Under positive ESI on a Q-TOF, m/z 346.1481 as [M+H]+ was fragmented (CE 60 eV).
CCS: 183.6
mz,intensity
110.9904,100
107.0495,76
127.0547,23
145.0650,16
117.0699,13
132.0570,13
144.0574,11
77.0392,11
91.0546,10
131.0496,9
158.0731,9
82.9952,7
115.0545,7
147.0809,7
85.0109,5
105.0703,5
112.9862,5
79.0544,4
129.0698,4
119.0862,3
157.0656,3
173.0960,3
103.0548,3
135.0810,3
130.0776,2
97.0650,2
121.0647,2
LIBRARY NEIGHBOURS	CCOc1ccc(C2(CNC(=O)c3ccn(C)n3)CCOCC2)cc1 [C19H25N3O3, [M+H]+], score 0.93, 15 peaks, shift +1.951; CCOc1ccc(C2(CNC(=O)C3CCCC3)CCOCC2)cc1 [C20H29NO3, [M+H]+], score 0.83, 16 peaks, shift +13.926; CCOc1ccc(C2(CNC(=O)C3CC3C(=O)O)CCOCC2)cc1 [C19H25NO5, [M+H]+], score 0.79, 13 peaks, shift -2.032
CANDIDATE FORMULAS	C16H24FNO4S (-0.5 ppm), C15H22F2N3O2P (-2.7 ppm), C19H23NO3S (+2.8 ppm), C11H19F4N5O3 (-4.6 ppm), C12H24FNO9 (-7.8 ppm); 57 CHNOPSFCl formulas within 10 ppm
FORMULA	C19H23NO3S
FRAGMENTS	145.0650 C10H9O+, 127.0547 C10H7+, 117.0699 C9H9+, 110.9904 C5H3OS+, 107.0495 C7H7O+
GROUPS	amide, benzene ring, thiophene
SMILES	CCOc1ccc(C2(CNC(=O)c3cccs3)CCOCC2)cc1
